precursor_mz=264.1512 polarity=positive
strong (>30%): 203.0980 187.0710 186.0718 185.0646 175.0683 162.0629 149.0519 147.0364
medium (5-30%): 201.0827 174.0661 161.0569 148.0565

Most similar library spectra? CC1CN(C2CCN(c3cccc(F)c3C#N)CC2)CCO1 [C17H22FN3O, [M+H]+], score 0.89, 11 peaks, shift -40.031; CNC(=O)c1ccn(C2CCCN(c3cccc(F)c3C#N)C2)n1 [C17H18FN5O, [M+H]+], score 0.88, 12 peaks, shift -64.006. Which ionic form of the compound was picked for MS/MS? [M+H]+. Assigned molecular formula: C14H18FN3O. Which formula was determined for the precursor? C14H19FN3O+. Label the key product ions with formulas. 203.0980 C12H12FN2+; 186.0718 C12H9FN+; 147.0364 C8H4FN2+. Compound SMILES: N#Cc1cc(F)ccc1N1CCC(NCCO)CC1. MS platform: Bruker timsTOF Pro 2. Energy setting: 40 eV. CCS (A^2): 156.6.
